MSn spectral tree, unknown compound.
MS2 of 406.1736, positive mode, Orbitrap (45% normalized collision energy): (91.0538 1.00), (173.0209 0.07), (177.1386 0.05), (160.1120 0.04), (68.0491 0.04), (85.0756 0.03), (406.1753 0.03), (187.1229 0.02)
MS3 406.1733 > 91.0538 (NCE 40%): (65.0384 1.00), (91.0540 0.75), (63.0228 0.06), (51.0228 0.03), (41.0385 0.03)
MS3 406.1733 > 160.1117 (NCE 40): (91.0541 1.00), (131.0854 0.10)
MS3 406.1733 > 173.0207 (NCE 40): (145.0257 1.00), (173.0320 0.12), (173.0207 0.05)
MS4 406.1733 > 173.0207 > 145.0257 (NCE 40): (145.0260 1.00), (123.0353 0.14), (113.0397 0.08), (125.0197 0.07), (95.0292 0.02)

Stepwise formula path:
C21H23F3N3O2+ -(C14H16F3N3O2)-> C7H7+
C21H23F3N3O2+ -(C10H9F3N2O2)-> C11H14N+
C21H23F3N3O2+ -(C13H19N3O)-> C8H4F3O+ -(CO)-> C7H4F3+
Ion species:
[M+H]+
From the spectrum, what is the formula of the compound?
C21H22F3N3O2
Structure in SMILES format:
FC(F)(F)c1cccc(C(=O)NCC(=O)NC2CCN(Cc3ccccc3)C2)c1
